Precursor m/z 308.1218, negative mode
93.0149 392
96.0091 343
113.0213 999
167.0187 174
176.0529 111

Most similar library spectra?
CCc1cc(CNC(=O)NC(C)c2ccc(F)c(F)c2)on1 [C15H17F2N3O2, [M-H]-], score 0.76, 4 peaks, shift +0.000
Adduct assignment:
[M-H]-
Molecule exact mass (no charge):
309.1289
Anyone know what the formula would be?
C15H17F2N3O2
Determine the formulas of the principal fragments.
167.0187 C8H3F2NO-, 113.0213 C6H3F2-, 93.0149 C6H2F-
What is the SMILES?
CCC(NC(=O)NCc1cc(C)no1)c1cc(F)ccc1F
Instrument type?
Bruker timsTOF Pro 2
Energy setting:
40 eV
CCS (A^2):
171.4
